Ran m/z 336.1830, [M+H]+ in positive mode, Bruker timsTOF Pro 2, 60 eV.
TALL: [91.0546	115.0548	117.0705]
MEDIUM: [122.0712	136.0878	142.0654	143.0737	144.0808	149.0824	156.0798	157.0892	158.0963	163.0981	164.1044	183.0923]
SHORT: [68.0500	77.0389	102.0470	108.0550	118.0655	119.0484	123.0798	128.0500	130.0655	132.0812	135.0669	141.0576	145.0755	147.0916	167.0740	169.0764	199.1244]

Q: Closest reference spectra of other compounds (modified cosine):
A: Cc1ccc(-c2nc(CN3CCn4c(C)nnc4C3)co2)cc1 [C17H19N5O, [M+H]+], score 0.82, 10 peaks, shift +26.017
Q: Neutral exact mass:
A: 335.1746
Q: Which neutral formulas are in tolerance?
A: C11H23ClFN9 (+2.5 ppm), C11H25F4N5S (-2.9 ppm), C19H21N5O (+3.3 ppm), C13H23F2N5O3 (-3.5 ppm), C13H26ClN5O3 (+9.9 ppm); 25 CHNOPSFCl formulas within 10 ppm
Q: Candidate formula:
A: C19H21N5O
Q: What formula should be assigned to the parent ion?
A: C19H22N5O+
Q: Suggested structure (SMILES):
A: Cc1ccc(-c2nc(CN3CCn4c(nnc4C4CC4)C3)co2)cc1
